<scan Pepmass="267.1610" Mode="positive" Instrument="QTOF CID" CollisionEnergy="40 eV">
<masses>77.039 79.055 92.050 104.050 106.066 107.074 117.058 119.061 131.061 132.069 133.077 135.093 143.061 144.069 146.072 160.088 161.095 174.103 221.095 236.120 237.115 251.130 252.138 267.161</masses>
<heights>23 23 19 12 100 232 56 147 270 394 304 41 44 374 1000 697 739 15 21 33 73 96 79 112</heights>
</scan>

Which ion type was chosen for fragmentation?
[M+H]+
exact_mass_neutral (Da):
266.1531
Elemental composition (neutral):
C16H18N4
Best-matching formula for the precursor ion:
C16H19N4+
In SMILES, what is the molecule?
Cc1cccc(CN(C)c2nc3ccccc3n2C)n1
